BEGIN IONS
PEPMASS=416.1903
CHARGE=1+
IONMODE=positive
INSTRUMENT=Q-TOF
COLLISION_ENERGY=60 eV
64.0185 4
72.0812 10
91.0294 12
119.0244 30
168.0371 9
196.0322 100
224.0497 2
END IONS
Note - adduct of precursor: [M+H]+. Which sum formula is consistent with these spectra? C21H23F2N5O2. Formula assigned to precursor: C21H24F2N5O2+. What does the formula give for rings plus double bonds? 12. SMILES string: COc1cccc(C(CNC(=O)c2ccc3nnc(C(F)F)n3c2)N2CCCC2)c1.
